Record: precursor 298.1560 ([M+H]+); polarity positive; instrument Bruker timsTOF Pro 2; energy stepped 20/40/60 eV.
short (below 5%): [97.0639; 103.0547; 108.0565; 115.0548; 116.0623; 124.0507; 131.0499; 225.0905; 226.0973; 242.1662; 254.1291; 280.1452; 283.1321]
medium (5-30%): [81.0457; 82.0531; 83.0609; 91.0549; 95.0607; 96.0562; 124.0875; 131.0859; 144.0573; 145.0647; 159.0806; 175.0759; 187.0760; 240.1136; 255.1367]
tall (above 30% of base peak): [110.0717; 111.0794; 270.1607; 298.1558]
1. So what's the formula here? C17H19N3O2
2. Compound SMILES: CCc1ccc2c(CN(C)c3ccn(C)n3)cc(=O)oc2c1
3. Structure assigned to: 7-ethyl-4-{[methyl(1-methyl-1H-pyrazol-3-yl)amino]methyl}-2H-chromen-2-one
